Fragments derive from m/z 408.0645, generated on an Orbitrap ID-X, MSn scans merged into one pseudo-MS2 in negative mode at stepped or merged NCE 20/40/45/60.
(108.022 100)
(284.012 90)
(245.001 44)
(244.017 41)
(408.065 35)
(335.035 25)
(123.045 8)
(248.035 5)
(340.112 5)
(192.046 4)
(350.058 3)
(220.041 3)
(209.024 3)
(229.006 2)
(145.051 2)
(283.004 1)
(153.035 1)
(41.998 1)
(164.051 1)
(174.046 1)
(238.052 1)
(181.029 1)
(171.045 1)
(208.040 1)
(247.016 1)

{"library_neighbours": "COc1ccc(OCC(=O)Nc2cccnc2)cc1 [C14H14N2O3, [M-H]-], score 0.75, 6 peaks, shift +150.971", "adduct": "[M-H]-", "candidate_formulas": "C22H16ClNO5 (+0.2 ppm), C18H17FNO7P (-2.2 ppm), C11H18Cl2N9O2P (+4.8 ppm); 109 CHNOPSFCl formulas within 5 ppm", "formula": "C22H16ClNO5", "precursor_ion": "C22H15ClNO5-", "fragments": "284.012 C15H7ClNO3-; 248.035 C15H6NO3-; 244.017 C13H7ClNO2-; 192.046 C13H6NO-; 123.045 C7H7O2-", "groups": "amide, methoxy, benzene ring, aryl chloride", "smiles": "COc1ccc(OCC(=O)Nc2ccc3c(=O)c4cccc(Cl)c4oc3c2)cc1"}
